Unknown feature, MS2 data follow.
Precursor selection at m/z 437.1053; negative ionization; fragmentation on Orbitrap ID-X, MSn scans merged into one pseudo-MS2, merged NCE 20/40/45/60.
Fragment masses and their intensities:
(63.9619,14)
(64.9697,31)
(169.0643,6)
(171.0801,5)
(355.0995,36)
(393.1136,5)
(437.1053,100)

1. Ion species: [M-H]-
2. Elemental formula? C19H23ClN4O4S
3. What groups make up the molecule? lactam; sulfonamide; benzene ring; pyrazole; aryl chloride
4. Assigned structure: c1(Cl)ccc(-c2c(C)nn3c2NC(=O)CCC3=O)cc1S(=O)(=O)NCCC(C)C
